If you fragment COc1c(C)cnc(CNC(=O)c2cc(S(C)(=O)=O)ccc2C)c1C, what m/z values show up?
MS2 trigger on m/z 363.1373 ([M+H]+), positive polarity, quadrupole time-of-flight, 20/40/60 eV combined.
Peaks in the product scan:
[77.0401,6.2] C6H5+
[90.0475,2.2] C7H6+
[91.0557,2.9] C7H7+
[93.0712,5.8] C7H9+
[107.0503,19.0] C7H7O+
[120.0818,16.6] C8H10N+
[150.0924,22.7] C9H12NO+
[169.0327,9.2] C8H9O2S+
[197.0279,36.2] C9H9O3S+
[345.1281,2.9] C18H21N2O3S+
[363.1396,100.0] C18H23N2O4S+
